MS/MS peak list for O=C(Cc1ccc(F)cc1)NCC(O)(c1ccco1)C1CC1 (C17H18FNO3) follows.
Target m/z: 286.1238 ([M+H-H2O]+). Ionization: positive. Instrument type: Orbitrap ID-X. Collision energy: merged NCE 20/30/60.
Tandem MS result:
55.018: 2 [C3H3O+] / 56.049: 3 [C3H6N+] / 79.054: 6 [C6H7+] / 80.049: 3 [C5H6N+] / 81.033: 2 [C5H5O+] / 94.065: 5 [C6H8N+] / 103.054: 2 [C8H7+] / 105.070: 16 [C8H9+] / 107.073: 3 [C7H9N+] / 109.045: 31 [C7H6F+] / 117.057: 2 [C8H7N+] / 122.096: 10 [C8H12N+] / 132.081: 4 [C9H10N+] / 133.065: 6 [C9H9O+] / 150.091: 100 [C9H12NO+] / 286.124: 3 [C17H17FNO2+]
